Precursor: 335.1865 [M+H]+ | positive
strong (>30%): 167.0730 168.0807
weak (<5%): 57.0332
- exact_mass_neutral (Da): 334.1794
- Which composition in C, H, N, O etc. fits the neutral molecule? C20H22N4O
- Functional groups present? amide, benzene ring, pyridine, pyrazole
- Structure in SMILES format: CC(C)(C)n1nccc1NC(=O)c1nc2ccccc2cc1C1CC1
- Instrument: Orbitrap ID-X
- Which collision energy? NCE 60
